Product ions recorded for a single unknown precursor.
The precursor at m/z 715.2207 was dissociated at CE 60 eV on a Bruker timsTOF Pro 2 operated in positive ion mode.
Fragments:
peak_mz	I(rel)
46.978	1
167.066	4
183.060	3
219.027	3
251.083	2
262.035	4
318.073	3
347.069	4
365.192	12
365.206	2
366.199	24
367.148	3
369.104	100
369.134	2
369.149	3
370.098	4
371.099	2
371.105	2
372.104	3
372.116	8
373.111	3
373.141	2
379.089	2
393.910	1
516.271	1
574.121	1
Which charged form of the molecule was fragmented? [2M+Na]+
Give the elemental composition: C18H19FN2O2S
Substructure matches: amide, benzene ring, piperidine, thiophene, aryl fluoride
Tentative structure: Cc1cc(C(=O)N2CCC(C(N)=O)CC2)sc1-c1ccc(F)cc1
